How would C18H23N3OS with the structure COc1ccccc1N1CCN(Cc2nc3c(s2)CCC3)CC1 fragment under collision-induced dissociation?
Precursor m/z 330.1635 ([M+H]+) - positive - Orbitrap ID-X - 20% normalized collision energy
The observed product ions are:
| m/z | rel. int. | ion |
|---|---|---|
| 330.1637 | 100 | C18H24N3OS+ |
| 138.0372 | 37 | C7H8NS+ |
| 205.1338 | 17 | C12H17N2O+ |
| 193.1335 | 15 | C11H17N2O+ |
| 192.1257 | 14 | C11H16N2O+ |
| 191.1179 | 10 | C11H15N2O+ |
| 150.0913 | 3 | C9H12NO+ |
